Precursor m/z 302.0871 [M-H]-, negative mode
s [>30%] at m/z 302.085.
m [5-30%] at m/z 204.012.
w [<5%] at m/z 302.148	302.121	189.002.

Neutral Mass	303.0941
Formula	C13H18FNO4S
Smiles	COc1ccc(F)cc1S(=O)(=O)NCC1(O)CCCC1
Instrument	Orbitrap ID-X
Collision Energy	20% (normalized)
